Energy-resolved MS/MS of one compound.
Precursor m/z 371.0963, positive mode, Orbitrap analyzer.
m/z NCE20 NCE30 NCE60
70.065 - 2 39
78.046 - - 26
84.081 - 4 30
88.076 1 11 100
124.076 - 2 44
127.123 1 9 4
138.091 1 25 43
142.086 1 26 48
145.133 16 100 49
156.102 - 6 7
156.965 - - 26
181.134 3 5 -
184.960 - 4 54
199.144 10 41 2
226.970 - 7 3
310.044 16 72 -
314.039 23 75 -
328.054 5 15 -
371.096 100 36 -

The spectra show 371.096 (C16H24BrN2O3+) as the strongest signal at low energy, with 88.076 (C4H10NO+) taking its place at high energy.
Identify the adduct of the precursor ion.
[M+H]+
Neutral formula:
C16H23BrN2O3
Can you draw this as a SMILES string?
CC1CN(C(=O)CCOc2ccccc2Br)CCN1CCO
